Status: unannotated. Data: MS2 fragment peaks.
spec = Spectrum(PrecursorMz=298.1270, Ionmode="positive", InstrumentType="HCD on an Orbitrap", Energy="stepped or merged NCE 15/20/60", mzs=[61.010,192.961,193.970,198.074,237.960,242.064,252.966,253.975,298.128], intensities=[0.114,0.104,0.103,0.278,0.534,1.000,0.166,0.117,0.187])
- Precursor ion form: [M+Na]+
- Which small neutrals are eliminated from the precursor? C4H8 (butene) to 242.064; C5H8O2 (a Boc group, as isobutene + CO2) to 198.074
- Molecular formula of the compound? C12H21NO6
- Assigned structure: COC(=O)C1CN(C(=O)OC(C)(C)C)CC(CO)O1
